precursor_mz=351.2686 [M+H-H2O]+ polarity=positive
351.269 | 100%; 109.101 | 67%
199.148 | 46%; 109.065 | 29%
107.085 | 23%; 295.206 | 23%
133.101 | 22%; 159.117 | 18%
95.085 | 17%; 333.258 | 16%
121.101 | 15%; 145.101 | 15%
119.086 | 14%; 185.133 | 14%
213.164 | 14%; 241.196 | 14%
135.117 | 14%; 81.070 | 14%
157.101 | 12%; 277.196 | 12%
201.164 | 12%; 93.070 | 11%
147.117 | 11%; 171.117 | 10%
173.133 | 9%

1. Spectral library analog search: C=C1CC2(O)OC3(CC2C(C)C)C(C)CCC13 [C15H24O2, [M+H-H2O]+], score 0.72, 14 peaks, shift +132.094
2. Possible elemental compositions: C18H36N6S (-0.9 ppm), C25H36O2 (+1.0 ppm), C20H39F3S (-1.5 ppm); 10 CHNOPSFCl formulas within 5 ppm
3. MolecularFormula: C25H36O2
4. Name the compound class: Lipids and lipid-like molecules > Prenol lipids > Sesterterpenoids
5. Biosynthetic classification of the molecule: Terpenoids / Sesterterpenoids / Ophiobolane sesterterpenoids
6. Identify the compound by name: (6a)-21,21-O-dihydroophiobolin G
7. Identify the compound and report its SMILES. CC(C)=CC=CC(C)C1CCC2(C)CC3C(C)=CC(=O)C3C(CO)=CCC12
8. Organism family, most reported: Trichocomaceae
9. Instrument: Orbitrap ID-X
10. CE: NCE 30%
